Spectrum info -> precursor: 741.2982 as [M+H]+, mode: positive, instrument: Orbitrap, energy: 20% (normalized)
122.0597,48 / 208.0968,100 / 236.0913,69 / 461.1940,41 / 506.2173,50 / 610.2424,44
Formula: C37H48N4O8S2. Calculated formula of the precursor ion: C37H49N4O8S2+. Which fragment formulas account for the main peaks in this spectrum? 236.0913 C12H14NO4+, 208.0968 C11H14NO3+, 122.0597 C7H8NO+. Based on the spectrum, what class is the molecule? Carboxylic acids and derivatives / Amino acids, peptides, and analogues. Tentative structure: c1c(SC)c(OCC(=O)NC(C(=O)NC(CC)C(=O)O)c2ccc(O)cc2)cc2c1N(c1ccccc1)CC(CCCC)(CCCC)NS2(=O)=O. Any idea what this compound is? Odevixibat.
